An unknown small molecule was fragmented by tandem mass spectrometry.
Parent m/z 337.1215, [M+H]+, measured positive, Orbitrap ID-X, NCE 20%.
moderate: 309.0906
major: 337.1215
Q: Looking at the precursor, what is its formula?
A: C16H21N2O4S+
Q: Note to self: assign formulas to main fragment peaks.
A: 309.0906 C14H17N2O4S+
Q: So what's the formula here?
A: C16H20N2O4S
Q: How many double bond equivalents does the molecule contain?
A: 8
Q: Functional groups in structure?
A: ester, alcohol, methoxy, benzene ring, thiazole
Q: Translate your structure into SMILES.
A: C(CO)n1c(C)c(C(=O)OCC)sc1=Nc1ccc(OC)cc1
